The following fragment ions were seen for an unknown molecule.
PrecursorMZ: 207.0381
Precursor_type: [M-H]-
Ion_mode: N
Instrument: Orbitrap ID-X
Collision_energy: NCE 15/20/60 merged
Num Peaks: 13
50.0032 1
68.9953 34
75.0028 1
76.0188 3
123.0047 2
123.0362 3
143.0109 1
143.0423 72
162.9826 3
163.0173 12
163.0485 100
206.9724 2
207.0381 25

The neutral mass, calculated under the [M-H]- assumption, is 207.0381 + 1.0073 = 208.0454 Da.
5 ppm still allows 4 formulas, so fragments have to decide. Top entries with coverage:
C5H12N4OS2 +0.6 ppm, 1%
C12H10ClF -0.6 ppm, 0%
C10H6F2N2O +2.7 ppm, 35%
C7H7F3N2O2 -2.8 ppm, 92%
Alternative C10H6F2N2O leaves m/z 163.0485 unexplained; C7H7F3N2O2 annotates it as C6H6F3N2-.
Fragment-based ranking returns C7H7F3N2O2; error = -2.8 ppm, RDBE = 4.
Assign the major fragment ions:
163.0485 C6H6F3N2-, loss of carbon dioxide (CO2)
143.0423 C6H5F2N2-, loss of CHFO2
123.0362 C6H4FN2-, loss of CH2F2O2
76.0188 C5H2N-, loss of C2H4F3NO2
68.9953 CF3-, loss of C6H6N2O2
The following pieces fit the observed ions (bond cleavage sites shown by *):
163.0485 *Cn1nc(C(F)(F)F)cc1C
68.9953 *C(F)(F)F
Pretty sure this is n1c(C(F)(F)F)cc(C)n1CC(=O)O - formula checks out as C7H7F3N2O2.
